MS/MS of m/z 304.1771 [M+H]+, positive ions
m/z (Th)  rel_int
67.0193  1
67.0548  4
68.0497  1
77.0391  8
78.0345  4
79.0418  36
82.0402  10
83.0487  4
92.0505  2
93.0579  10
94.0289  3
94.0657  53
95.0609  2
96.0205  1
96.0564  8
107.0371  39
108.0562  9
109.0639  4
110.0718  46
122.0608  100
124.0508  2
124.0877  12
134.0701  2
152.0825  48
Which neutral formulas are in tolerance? C7H23ClFN9O (0.0 ppm), C15H21N5O2 (+1.0 ppm), C12H22FN5O3 (-2.8 ppm), C12H25ClF3N3 (+3.0 ppm); 14 CHNOPSFCl formulas within 10 ppm. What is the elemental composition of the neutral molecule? C15H21N5O2. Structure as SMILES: CN(CC1OCCC1c1ncn[nH]1)C(=O)c1cc[nH]c1CC. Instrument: Bruker timsTOF Pro 2. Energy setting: 60 eV. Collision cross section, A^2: 170.8.
